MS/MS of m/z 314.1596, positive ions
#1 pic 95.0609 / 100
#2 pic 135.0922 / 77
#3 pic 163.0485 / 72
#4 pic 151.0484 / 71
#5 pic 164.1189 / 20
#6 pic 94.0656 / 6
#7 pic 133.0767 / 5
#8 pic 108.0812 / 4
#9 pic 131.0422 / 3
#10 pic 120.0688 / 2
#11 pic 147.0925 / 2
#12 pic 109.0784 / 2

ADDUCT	[M+H]+
CANDIDATE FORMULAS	C9H24FN7S2 (+1.5 ppm), C14H18F3N5 (+2.9 ppm), C11H25ClFN5S (+6.4 ppm), C11H27N3O3S2 (+9.4 ppm); 24 CHNOPSFCl formulas within 10 ppm
FORMULA	C14H18F3N5
FRAGMENTS	164.1189 C9H14N3+, 163.0485 C6H6F3N2+, 151.0484 C5H6F3N2+, 135.0922 C8H11N2+, 133.0767 C8H9N2+, 108.0812 C7H10N+, 95.0609 C5H7N2+, 94.0656 C6H8N+
SMILES	Cn1cc(C2CCCN2Cc2nccn2CC(F)(F)F)cn1
INSTRUMENT	Bruker timsTOF Pro 2
COLLISION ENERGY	40 eV
CCS	166.3
